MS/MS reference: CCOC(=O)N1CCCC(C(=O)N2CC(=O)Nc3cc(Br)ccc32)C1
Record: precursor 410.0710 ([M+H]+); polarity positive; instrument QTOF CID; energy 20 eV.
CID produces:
mz	RelativeIntensity	ion
128.0711	6	C6H10NO2+
156.1028	52	C8H14NO2+
184.0976	100	C9H14NO3+
364.0298	22	C15H15BrN3O3+
410.0723	6	C17H21BrN3O4+
